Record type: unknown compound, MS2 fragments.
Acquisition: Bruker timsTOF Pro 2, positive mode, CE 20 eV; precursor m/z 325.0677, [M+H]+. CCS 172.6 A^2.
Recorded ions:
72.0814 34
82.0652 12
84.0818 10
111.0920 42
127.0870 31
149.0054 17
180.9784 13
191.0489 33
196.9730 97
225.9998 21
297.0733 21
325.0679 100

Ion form [M+H]+; neutral M computed as 325.0677 - 1.0073 = 324.0604.
At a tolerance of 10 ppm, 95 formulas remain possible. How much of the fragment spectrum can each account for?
C12H16ClF2N2O2P -0.5 ppm, 100%
C14H16N2O3S2 +0.6 ppm, 100%
C10H12F3N4O3P +1.6 ppm, 100%
C11H14F2N2O5S +3.9 ppm, 96%
Coverage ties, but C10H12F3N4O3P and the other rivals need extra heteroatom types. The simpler C14H16N2O3S2 is right (+0.6 ppm; RDBE 8).
Main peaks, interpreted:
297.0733 C13H17N2O2S2+, loss of carbon monoxide (CO)
225.9998 C9H8NO2S2+, loss of C5H9NO
196.9730 C8H5O2S2+, loss of C6H12N2O
180.9784 C8H5OS2+, loss of C6H12N2O2
127.0870 C6H11N2O+, loss of C8H6O2S2
111.0920 C6H11N2+, loss of C8H6O3S2
72.0814 C4H10N+, loss of C10H7NO3S2
Give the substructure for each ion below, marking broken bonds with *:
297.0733 *CN(C(C)(C)CN*)S(=O)(=O)c1csc2ccccc12
225.9998 *CN(*)S(=O)(=O)c1csc2ccccc12
196.9730 *S(=O)(=O)c1csc2ccccc12
127.0870 *N1CC(=O)NCC1(C)C
Correct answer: CC1(C)CNC(=O)CN1S(=O)(=O)c1csc2ccccc12 with formula C14H16N2O3S2
